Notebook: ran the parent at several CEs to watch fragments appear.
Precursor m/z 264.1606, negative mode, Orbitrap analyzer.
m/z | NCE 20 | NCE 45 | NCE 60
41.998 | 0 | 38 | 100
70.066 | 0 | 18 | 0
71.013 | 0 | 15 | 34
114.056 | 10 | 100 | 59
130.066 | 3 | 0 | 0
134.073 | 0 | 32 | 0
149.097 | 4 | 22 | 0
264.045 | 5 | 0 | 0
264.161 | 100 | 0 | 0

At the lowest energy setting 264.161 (C15H22NO3-) is the base peak; at the highest, 41.998 (CNO-) is.
ADDUCT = [M-H]-
FRAGMENTS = 149.097 C10H13O-; 134.073 C9H10O-; 114.056 C5H8NO2-; 71.013 C3H3O2-; 70.066 C4H8N-; 41.998 CNO-
FORMULA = C15H23NO3
SMILES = C1(C(=O)NC2CC(C(=O)O)C2)C(C=C(C)C)C1(C)C
